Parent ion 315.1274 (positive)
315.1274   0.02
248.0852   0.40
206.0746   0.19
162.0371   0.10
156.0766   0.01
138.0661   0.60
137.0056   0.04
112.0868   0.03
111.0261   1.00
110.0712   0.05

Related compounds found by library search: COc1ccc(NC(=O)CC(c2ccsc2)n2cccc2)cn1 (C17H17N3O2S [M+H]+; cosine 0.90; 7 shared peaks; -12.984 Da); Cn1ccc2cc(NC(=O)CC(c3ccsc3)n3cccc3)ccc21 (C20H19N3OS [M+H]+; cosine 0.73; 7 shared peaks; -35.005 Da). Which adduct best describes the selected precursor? [M+H]+. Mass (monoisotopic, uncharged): 314.1201. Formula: C16H18N4OS. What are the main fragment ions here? 248.0852 C12H14N3OS+, 206.0746 C10H12N3S+, 162.0371 C9H8NS+, 138.0661 C6H8N3O+, 137.0056 C7H5OS+, 111.0261 C6H7S+, 110.0712 C5H8N3+. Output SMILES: Cc1n[nH]c(C)c1NC(=O)CC(c1ccsc1)n1cccc1. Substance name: EiM08-39301. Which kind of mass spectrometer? Orbitrap ID-X. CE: 20% (normalized).
